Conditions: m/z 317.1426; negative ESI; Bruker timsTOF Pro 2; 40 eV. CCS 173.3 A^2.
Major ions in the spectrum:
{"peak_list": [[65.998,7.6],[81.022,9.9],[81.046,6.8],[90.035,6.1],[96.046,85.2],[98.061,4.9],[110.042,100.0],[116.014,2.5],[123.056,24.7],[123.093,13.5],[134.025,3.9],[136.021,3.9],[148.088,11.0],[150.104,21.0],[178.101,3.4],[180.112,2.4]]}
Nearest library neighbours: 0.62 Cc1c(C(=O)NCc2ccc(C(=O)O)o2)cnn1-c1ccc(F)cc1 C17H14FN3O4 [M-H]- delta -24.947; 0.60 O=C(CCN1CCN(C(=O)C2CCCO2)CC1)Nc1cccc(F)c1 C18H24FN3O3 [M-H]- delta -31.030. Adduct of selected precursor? [M-H]-. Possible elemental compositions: C10H25Cl2FN6 (-0.9 ppm), C16H19FN4O2 (+2.1 ppm), C10H24ClFN4O4 (+9.0 ppm); 37 CHNOPSFCl formulas within 10 ppm. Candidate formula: C16H19FN4O2. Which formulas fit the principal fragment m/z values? 150.104 C8H12N3-; 123.093 C7H11N2-; 123.056 C6H7N2O-; 110.042 C6H5FN-; 96.046 C5H6NO-. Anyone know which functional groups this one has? urea, benzene ring, morpholine, pyrazole, aryl fluoride. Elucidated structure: Cn1cc(C2(C)CN(C(=O)Nc3ccccc3F)CCO2)cn1.
